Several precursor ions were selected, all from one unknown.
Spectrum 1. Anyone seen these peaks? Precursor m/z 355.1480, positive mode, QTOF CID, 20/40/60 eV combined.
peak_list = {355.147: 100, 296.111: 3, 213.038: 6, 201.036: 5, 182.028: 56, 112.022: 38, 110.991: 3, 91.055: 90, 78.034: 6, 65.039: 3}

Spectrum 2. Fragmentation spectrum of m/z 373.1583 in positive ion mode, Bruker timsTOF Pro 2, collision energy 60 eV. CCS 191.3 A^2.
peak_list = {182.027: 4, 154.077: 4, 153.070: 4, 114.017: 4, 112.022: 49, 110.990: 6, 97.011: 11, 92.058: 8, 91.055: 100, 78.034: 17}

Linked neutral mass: 372.1513 from 355.1480 as [M+H-H2O]+; 372.1510 from 373.1583 as [M+H]+
1. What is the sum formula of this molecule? C20H24N2O3S
2. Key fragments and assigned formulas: from the [M+H-H2O]+ precursor, 213.038 C13H9OS+; 182.028 C8H8NO2S+; 112.022 C5H6NS+; 91.055 C7H7+; 78.034 C5H4N+
3. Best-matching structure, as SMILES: CC(=O)NCc1ccc(C(=O)N(Cc2ccccc2)CC2(CO)CC2)s1
4. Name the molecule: N-benzyl-5-(acetamidomethyl)-N-{[1-(hydroxymethyl)cyclopropyl]methyl}thiophene-2-carboxamide
